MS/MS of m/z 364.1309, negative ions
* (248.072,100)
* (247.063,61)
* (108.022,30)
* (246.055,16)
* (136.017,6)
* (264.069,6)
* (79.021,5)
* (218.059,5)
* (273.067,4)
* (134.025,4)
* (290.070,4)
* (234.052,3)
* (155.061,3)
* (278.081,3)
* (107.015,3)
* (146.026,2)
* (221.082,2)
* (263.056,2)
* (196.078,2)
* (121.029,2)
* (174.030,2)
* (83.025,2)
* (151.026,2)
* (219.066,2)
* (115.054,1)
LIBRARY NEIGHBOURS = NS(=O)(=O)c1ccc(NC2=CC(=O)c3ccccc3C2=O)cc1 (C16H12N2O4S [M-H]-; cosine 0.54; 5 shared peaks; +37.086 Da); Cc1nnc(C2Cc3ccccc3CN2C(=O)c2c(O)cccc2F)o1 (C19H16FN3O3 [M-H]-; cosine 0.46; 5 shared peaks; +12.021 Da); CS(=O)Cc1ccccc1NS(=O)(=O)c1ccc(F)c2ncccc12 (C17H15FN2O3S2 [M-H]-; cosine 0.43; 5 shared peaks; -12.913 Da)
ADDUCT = [M-H]-
FORMULA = C20H19N3O4
PRECURSOR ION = C20H18N3O4-
NAME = 4-methoxy-3-[3-(5-methyl-1,3,4-oxadiazol-2-yl)-1,2,3,4-tetrahydroisoquinoline-2-carbonyl]phenol
SMILES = c1cc(OC)c(C(=O)N2Cc3ccccc3CC2c2nnc(C)o2)cc1O
INSTRUMENT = Bruker timsTOF Pro 2
COLLISION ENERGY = 60 eV
CCS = 190.1
